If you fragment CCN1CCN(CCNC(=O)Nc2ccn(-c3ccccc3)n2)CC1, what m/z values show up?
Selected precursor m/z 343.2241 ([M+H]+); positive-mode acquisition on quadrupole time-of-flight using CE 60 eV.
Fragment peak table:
Product m/z:
186.067 143.061 116.050 118.066 158.072 119.062 131.061 91.055 84.081 77.039 117.058 145.041 104.050 229.109 168.056 102.034
int:
100.0 43.7 24.0 23.8 16.7 15.7 15.1 13.0 12.5 11.4 11.2 9.0 6.3 6.1 5.9 5.8
